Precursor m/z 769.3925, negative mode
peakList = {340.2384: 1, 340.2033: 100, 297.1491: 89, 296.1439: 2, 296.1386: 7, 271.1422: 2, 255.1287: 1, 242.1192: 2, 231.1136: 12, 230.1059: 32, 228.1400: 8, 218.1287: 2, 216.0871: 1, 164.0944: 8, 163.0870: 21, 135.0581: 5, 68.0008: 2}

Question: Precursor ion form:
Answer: [2M-H]-
Question: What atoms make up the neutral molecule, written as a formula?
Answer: C21H27N3O4
Question: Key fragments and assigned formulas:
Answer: 340.2033 C20H26N3O2-; 296.1386 C17H18N3O2-; 228.1400 C15H18NO-; 163.0870 C9H11N2O-; 135.0581 C7H7N2O-
Question: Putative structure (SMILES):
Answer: COc1cccc(C(C(=O)O)N2CC3CCCC3(c3nc(C(C)C)no3)C2)c1
Question: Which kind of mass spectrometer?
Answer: Bruker timsTOF Pro 2
Question: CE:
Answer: 60 eV
Question: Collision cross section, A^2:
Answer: 286.5
